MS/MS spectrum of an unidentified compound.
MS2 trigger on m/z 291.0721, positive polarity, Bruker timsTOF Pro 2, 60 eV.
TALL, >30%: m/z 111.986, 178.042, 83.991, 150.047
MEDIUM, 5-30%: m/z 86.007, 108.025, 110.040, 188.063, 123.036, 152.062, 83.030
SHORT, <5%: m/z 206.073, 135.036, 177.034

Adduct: [M+H]+
Elemental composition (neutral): C13H11FN4OS
Inferred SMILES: CCn1c(NC(=O)c2cscn2)nc2cc(F)ccc21
